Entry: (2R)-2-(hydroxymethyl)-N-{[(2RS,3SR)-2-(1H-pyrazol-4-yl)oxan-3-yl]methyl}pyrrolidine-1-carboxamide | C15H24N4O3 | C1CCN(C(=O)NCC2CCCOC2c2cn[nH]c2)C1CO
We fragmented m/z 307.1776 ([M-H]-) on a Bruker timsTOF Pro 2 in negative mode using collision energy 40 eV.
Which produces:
strong (>30%): 151.087 [C8H11N2O-]
medium (5-30%): 106.054 [C6H6N2-] 133.077 [C8H9N2-]
weak (<5%): 121.077 [C7H9N2-]
